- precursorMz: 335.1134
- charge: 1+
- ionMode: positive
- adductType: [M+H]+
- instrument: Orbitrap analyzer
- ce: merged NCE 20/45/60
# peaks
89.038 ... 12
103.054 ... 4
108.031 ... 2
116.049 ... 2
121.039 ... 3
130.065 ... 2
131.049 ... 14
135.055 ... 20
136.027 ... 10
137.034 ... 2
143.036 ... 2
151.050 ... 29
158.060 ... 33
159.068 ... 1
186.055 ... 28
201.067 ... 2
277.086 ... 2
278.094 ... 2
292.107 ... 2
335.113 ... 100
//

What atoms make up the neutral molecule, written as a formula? C18H14N4O3
Groups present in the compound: methoxy, benzene ring, pyridine
Propose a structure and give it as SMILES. c1ccc2cc(-c3nc(-c4ccc(OC)nc4)no3)n(C)c(=O)c2c1
